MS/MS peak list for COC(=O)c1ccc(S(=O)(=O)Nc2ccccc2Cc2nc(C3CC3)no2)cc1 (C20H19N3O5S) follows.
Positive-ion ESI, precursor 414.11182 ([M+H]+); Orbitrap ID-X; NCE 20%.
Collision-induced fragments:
83.06032 : 29,
132.04443 : 2,
133.05225 : 17,
147.05524 : 4,
153.05464 : 3,
163.05026 : 9,
169.07614 : 8,
172.09979 : 3,
186.10272 : 2,
187.11047 : 2,
197.07106 : 6,
198.07875 : 35,
199.00604 : 36,
200.08203 : 7,
214.09772 : 12,
215.10542 : 100,
238.08603 : 3,
332.05881 : 10,
400.09589 : 2,
414.11163 : 41
